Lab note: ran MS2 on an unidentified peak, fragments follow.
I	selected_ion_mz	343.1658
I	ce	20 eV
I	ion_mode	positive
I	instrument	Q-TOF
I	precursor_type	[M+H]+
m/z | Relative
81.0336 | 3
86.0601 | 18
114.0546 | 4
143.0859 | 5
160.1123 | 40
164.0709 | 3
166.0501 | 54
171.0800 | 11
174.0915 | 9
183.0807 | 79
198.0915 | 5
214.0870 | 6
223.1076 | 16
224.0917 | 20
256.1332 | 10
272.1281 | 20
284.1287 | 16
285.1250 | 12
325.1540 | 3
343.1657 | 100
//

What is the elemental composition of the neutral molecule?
C19H22N2O4
Identify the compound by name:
N-{[5-(5-methyl-2-phenylmorpholine-4-carbonyl)furan-2-yl]methyl}acetamide
Structure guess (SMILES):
CC(=O)NCc1ccc(C(=O)N2CC(c3ccccc3)OCC2C)o1
